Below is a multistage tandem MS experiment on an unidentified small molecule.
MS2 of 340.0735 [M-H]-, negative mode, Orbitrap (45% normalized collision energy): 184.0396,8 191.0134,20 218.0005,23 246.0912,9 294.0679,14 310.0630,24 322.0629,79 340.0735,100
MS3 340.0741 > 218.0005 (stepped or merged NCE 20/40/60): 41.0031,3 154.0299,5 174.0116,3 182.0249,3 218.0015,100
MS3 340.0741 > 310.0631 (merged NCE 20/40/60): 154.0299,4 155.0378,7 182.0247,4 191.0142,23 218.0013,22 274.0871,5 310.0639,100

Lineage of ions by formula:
C19H15ClNO3- -(C8H10O)-> C11H5ClNO2-
C19H15ClNO3- -(CH2O)-> C18H13ClNO2-
- Based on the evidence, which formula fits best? C19H16ClNO3
- Any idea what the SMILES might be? Cc1cccc(C(=O)Nc2ccc(-c3ccc(CO)o3)c(Cl)c2)c1
